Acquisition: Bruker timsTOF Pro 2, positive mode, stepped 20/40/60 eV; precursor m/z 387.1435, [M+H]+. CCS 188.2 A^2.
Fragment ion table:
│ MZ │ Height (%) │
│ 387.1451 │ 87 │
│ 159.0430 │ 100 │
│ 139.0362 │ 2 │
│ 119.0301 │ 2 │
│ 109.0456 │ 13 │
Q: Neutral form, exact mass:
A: 386.1354
Q: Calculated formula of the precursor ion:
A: C20H18F3N4O+
Q: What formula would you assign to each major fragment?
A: 159.0430 C8H6F3+
Q: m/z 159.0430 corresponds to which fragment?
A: C8H6F3+
Q: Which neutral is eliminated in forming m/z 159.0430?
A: C12H12N4O
Q: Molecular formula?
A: C20H17F3N4O
Q: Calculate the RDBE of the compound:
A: 13
Q: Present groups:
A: benzene ring, pyrimidine, trifluoromethyl
Q: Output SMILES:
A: CCCc1nc2c3ccccc3n(Cc3cccc(C(F)(F)F)c3)c(=O)n2n1
Q: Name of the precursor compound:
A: 2-propyl-6-{[3-(trifluoromethyl)phenyl]methyl}-5H,6H-[1,2,4]triazolo[1,5-c]quinazolin-5-one
